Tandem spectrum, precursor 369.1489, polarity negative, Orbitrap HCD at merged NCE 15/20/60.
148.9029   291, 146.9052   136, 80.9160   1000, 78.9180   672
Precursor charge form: [M+Cl]-. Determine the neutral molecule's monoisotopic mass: 334.1794. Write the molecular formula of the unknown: C20H22N4O.
